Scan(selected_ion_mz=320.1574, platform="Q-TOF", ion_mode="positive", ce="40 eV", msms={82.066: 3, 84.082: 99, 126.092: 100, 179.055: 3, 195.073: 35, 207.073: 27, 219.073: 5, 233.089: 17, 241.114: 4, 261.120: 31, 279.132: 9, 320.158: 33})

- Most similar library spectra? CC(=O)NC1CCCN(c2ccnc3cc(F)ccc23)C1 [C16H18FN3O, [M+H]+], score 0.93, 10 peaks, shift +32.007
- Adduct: [M+H]+
- Give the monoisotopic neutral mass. 319.1496
- Give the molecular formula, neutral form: C17H19F2N3O
- Which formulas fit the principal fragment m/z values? 261.120 C15H15F2N2+; 207.073 C11H9F2N2+; 195.073 C10H9F2N2+; 126.092 C7H12NO+; 84.082 C5H10N+
- Which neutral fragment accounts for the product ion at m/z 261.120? C2H5NO
- Deduced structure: CC(=O)NC1CCCN(c2cc(C)nc3c(F)c(F)ccc23)C1
